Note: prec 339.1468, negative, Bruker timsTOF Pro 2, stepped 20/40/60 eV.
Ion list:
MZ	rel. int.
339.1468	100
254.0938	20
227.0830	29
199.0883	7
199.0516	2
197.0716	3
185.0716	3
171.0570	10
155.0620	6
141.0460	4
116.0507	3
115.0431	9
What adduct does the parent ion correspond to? [M-H]-
Assign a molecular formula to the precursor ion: C18H19N4O3-
What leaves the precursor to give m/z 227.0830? C5H8N2O
Elemental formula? C18H20N4O3
Top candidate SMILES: c12cc[nH]c1cc(C(=O)N1CCOC(c3nnc(C(C)C)o3)C1)cc2
Common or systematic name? 6-{2-[5-(propan-2-yl)-1,3,4-oxadiazol-2-yl]morpholine-4-carbonyl}-1H-indole
